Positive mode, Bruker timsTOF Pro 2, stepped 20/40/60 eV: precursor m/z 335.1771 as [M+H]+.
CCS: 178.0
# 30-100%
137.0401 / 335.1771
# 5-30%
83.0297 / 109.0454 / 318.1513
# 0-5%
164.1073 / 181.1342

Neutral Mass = 334.1693
Fragments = 318.1513 C18H21FNO3+; 137.0401 C8H6FO+; 109.0454 C7H6F+
Neutral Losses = H3N (ammonia) to 318.1513
Diagnostic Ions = 109.0454 = fluorobenzyl
Formula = C18H23FN2O3
Groups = amide, benzene ring, piperidine, aryl fluoride
Smiles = Cc1cccc(C(=O)N2CCC(C3OCCC3C(N)=O)CC2)c1F
